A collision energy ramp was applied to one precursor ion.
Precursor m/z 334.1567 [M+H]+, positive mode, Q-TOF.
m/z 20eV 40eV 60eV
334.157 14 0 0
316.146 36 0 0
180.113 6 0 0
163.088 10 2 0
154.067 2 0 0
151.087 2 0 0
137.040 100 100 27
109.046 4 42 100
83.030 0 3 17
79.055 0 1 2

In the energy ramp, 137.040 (C8H6FO+) starts as the base peak and 109.046 (C7H6F+) ends as it.
Fragments	316.146 C17H19FN3O2+, 137.040 C8H6FO+, 109.046 C7H6F+
Formula	C17H20FN3O3
Smiles	Cc1noc(C2CC(O)C(CNC(=O)c3cccc(F)c3C)C2)n1
Name	3-fluoro-N-{[(1R,2R,4S)-2-hydroxy-4-(3-methyl-1,2,4-oxadiazol-5-yl)cyclopentyl]methyl}-2-methylbenzamide
